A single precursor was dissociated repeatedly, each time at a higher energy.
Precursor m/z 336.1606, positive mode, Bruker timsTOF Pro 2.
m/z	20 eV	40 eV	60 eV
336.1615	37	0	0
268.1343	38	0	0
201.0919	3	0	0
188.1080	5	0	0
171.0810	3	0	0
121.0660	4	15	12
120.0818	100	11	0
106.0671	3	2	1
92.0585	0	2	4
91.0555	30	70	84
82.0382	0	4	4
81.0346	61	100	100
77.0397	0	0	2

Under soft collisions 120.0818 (C8H10N+) leads; under hard collisions 81.0346 (C5H5O+) leads.
Adduct	[M+H]+
Fragments	268.1343 C17H18NO2+, 121.0660 C8H9O+, 120.0818 C8H10N+, 91.0555 C7H7+, 81.0346 C5H5O+
Formula	C21H21NO3
Smiles	c1ccc(OC)cc1CC(=O)N(Cc1ccccc1)Cc1ccco1
